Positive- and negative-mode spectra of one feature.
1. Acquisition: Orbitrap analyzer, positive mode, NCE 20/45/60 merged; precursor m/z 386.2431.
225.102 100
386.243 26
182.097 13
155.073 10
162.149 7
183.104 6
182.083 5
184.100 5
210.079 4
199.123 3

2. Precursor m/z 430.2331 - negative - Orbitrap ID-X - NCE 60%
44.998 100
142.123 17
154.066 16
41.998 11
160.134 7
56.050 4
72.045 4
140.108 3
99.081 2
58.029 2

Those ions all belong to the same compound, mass 385.2358 from 386.2431 as [M+H]+; 385.2349 from 430.2331 as [M+HCOO]-.
1. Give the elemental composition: C22H31N3O3
2. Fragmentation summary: from the [M+HCOO]- precursor, 160.134 C8H18NO2-, 154.066 C11H8N-, 142.123 C8H16NO-, 56.050 C3H6N-, 41.998 CNO-
3. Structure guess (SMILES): c1cc(C(C)NC(=O)NC(CO)CC(O)C(C)(C)C)ccc1-c1ccncc1
